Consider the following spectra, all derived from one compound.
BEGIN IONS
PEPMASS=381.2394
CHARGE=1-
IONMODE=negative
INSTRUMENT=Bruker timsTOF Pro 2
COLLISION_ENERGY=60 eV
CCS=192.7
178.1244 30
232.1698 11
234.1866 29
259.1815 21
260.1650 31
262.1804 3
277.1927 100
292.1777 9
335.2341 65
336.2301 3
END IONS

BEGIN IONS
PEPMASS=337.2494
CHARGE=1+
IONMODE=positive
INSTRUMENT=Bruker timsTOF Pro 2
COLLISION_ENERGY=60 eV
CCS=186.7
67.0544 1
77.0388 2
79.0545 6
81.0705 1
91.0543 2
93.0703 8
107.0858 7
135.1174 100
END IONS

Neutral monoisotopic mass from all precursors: 336.2412 from 381.2394 as [M+HCOO]-, 336.2421 from 337.2494 as [M+H]+.
Q: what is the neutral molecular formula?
C19H32N2O3
Fragment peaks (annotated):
from the [M+HCOO]- precursor, 335.2341 C19H31N2O3-; 277.1927 C16H25N2O2-; 260.1650 C16H22NO2-; 234.1866 C15H24NO-; 178.1244 C11H16NO-
SMILES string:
CC(C)C(NC(=O)C12CC3CC(CC(C3)C1)C2)C(=O)NCCCO
